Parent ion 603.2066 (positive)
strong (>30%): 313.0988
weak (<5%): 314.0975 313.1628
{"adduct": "[2M+Na]+", "neutral_mass": "290.1089", "formula": "C15H18N2O2S", "instrument": "Bruker timsTOF Pro 2", "collision_energy": "60 eV", "ccs": "233.6"}
